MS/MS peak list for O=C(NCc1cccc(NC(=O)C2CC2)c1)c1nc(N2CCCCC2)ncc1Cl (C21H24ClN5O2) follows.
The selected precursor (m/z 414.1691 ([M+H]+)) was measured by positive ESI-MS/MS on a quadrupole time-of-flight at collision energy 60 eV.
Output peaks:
MZ:146.061 | y:100; MZ:132.045 | y:92; MZ:131.074 | y:71; MZ:106.066 | y:68; MZ:91.055 | y:38; MZ:130.066 | y:31; MZ:132.081 | y:28; MZ:129.070 | y:23; MZ:146.097 | y:23; MZ:117.058 | y:22; MZ:118.065 | y:20; MZ:77.039 | y:16
